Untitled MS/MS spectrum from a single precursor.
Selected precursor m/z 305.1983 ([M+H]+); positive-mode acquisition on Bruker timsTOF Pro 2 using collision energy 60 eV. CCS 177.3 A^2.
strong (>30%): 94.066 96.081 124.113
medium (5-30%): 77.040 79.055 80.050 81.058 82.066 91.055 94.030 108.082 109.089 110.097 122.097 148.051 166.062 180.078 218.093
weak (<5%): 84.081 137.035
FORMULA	C16H24N4O2
SMILES	CCOC(=O)c1cnc(N2CCC3(CCCN3C)C2)nc1C
